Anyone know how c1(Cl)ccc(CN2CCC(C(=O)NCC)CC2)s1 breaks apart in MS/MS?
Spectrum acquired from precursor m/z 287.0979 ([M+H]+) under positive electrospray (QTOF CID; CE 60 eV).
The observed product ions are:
68.9797:4 78.9408:11 86.9999:20 94.9954:11[C5H3S+] 96.0031:8[C5H4S+] 130.9721:100[C5H4ClS+]
Collision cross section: 165.5
